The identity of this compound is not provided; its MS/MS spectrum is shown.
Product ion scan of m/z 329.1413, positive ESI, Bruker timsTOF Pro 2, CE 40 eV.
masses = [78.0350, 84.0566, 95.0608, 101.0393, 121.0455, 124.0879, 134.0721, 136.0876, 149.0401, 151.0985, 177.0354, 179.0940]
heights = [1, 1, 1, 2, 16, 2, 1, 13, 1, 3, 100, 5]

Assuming [M+H]+, subtracting the adduct gives 329.1413 - 1.0073 = 328.1340 Da for the neutral.
Candidate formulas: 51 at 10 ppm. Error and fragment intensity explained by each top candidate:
C10H17FN10S -0.7 ppm, 100%
C17H17FN4O2 +1.4 ppm, 100%
C14H18F2N4O3 -2.1 ppm, 100%
C12H18ClFN8 +4.0 ppm, 100%
Explained-intensity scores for C17H17FN4O2 and C10H17FN10S are indistinguishable; the molecular formula is C17H17FN4O2 (+1.4 ppm, RDBE 11).
Diagnostic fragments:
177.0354 C10H6FO2+, loss of C7H12N4
121.0455 C8H6F+, loss of C9H12N4O2
For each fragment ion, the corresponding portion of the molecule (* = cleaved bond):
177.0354 *C(=O)c1cc2c(C)ccc(F)c2o1
Record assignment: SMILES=Cc1nc(C2CCN(C(=O)c3cc4c(C)ccc(F)c4o3)C2)n[nH]1; formula=C17H17FN4O2
